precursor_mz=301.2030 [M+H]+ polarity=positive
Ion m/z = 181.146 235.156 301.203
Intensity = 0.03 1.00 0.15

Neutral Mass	300.1950
Formula	C17H24N4O
Precursor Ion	C17H25N4O+
Smiles	CCn1cnnc1C1CCCN(C(=O)C2CC3C=CC2C3)C1
Instrument	Bruker timsTOF Pro 2
Collision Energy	20 eV
Ccs	171.4
